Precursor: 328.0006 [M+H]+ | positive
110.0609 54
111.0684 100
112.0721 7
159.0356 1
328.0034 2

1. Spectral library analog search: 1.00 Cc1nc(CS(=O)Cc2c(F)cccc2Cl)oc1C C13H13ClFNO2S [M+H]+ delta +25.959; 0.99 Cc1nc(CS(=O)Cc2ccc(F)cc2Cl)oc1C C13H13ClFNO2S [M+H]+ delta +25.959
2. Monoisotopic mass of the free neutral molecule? 326.9929
3. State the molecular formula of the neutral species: C13H14BrNO2S
4. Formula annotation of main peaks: 111.0684 C6H9NO+, 110.0609 C6H8NO+
5. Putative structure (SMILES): Cc1nc(CS(=O)Cc2cccc(Br)c2)oc1C
6. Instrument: Bruker timsTOF Pro 2
7. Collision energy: 20 eV
8. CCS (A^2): 154.4
